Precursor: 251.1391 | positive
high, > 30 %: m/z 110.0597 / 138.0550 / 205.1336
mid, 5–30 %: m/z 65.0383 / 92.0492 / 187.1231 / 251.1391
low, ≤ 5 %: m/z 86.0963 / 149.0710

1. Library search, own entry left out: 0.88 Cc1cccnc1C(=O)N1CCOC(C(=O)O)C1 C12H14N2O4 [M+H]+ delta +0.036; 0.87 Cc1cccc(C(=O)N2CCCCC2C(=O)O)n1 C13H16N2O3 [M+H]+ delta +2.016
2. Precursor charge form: [M+H]+
3. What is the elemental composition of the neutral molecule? C13H18N2O3
4. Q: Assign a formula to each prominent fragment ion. 205.1336 C12H17N2O+; 187.1231 C12H15N2+; 149.0710 C8H9N2O+; 138.0550 C7H8NO2+; 110.0597 C6H8NO+; 92.0492 C6H6N+; 65.0383 C5H5+
5. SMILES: n1cccc(C)c1C(=O)NC(CC(C)C)C(=O)O
6. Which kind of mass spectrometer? Orbitrap ID-X
7. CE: merged NCE 20/30/60
